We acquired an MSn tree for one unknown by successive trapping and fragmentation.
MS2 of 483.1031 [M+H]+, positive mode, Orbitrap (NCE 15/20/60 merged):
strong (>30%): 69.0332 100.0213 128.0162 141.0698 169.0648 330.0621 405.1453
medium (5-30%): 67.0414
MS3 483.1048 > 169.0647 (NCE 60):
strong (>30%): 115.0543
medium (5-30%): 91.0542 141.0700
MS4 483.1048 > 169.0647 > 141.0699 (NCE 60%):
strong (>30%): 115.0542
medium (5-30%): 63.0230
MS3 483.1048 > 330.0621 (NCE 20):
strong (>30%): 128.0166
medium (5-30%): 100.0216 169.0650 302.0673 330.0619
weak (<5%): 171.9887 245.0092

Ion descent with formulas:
C24H23N2O5S2+ -(C12H14N2O4S2)-> C12H9O+ -(CO)-> C11H9+
C24H23N2O5S2+ -(C7H7NO3)-> C17H16NO2S2+
{"formula": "C24H22N2O5S2", "smiles": "CC(=Cc1ccccc1)C=C1SC(=S)N(CCCC(=O)Nc2ccc(C(=O)O)c(O)c2)C1=O"}
